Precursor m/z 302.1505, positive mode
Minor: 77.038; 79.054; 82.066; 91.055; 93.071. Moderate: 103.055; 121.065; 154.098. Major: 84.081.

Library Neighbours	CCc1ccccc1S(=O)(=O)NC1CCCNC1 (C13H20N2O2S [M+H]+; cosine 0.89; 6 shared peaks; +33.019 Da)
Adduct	[M+H]+
Candidate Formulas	C8H21ClFN7O2 (+1.0 ppm), C13H20FN3O4 (-1.9 ppm), C16H19N3O3 (+1.9 ppm), C8H24ClN7OS (-6.4 ppm), C11H25FNO5P (-7.4 ppm); 30 CHNOPSFCl formulas within 10 ppm
Formula	C16H19N3O3
Smiles	O=C(C(O)Cc1ccccc1)N1CCCCC1c1ncon1
Instrument	Bruker timsTOF Pro 2
Collision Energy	40 eV
Ccs	167.0
